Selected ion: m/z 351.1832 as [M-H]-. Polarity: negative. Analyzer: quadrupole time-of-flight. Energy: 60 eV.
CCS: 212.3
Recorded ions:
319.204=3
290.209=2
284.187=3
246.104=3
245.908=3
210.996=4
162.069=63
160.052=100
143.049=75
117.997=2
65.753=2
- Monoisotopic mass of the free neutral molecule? 352.1899
- Exercise: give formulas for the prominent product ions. 162.069 C8H8N3O-; 160.052 C8H6N3O-; 143.049 C10H7O-
- Which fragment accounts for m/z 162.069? C8H8N3O-
- Predicted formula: C20H24N4O2
- Functional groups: amide; benzene ring; pyrrolidine; pyrimidine
- Title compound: 2-amino-6-{1-[1-(2-methylphenyl)cyclobutanecarbonyl]pyrrolidin-3-yl}pyrimidin-4-ol
- Structure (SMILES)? Cc1ccccc1C1(C(=O)N2CCC(c3cc(O)nc(N)n3)C2)CCC1
